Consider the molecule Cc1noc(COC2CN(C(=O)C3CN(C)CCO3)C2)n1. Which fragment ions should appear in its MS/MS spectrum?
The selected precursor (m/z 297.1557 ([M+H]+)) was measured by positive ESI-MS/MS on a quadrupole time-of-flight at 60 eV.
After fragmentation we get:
100.0769:100[C5H10NO+] 70.0664:29[C4H8N+] 72.0819:20[C4H10N+] 97.0410:3[C4H5N2O+] 82.0661:3[C5H8N+] 98.0610:3[C5H8NO+] 95.0612:2[C5H7N2+] 85.0538:2
